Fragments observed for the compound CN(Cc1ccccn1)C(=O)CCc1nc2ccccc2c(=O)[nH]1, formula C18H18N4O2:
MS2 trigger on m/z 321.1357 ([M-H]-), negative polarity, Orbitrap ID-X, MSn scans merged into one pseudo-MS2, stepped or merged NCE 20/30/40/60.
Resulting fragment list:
Ion m/z = 321.136; 199.051; 187.073; 171.056; 169.041; 145.041; 52.019; 41.998
abundance = 178; 511; 24; 1000; 24; 34; 50; 160
ann = C18H17N4O2-; C11H7N2O2-; -; C10H7N2O-; -; C8H5N2O-; C3H2N-; CNO-
